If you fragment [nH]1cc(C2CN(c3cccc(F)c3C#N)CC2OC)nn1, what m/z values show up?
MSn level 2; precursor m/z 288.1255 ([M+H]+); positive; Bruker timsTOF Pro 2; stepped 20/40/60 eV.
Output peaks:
ProductMz;Relative intensity
201.082;100
288.126;95
256.100;86
200.074;83
199.067;82
185.063;45
228.094;44
211.067;42
187.067;32
80.050;31
184.056;27
93.058;26
210.059;24
186.062;24
239.073;21
147.036;20
